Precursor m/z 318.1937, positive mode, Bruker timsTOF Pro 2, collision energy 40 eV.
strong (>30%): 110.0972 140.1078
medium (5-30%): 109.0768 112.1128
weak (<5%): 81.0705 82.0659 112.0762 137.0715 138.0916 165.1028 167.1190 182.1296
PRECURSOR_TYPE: [M+H]+
MolecularFormula: C16H23N5O2
Tentative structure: Cc1cc(C)n(Cc2nc(C3CN4CCCCC4CO3)no2)n1
